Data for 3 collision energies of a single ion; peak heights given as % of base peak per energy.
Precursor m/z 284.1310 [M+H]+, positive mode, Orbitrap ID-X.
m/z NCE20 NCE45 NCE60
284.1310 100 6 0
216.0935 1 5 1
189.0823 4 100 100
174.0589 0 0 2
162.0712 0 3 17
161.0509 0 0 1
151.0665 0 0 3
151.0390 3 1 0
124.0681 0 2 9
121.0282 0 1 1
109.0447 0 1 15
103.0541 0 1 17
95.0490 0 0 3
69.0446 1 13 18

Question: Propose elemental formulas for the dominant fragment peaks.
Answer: 109.0447 C7H6F+, 103.0541 C8H7+, 69.0446 C3H5N2+
Question: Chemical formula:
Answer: C15H14FN5
Question: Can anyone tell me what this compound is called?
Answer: N-(3-ethyl-4-fluorophenyl)-6-(1H-imidazol-1-yl)pyrimidin-4-amine
Question: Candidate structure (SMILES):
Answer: CCc1cc(Nc2cc(-n3ccnc3)ncn2)ccc1F
